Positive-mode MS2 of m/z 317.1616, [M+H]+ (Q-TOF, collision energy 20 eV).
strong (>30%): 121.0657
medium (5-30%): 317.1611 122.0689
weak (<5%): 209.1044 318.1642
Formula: C16H20N4O3
Precursor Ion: C16H21N4O3+
Diagnostic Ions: 121.0657 = methoxybenzyl
Smiles: COc1ccc(CN2CCCN(c3nnc(C)o3)CC2=O)cc1
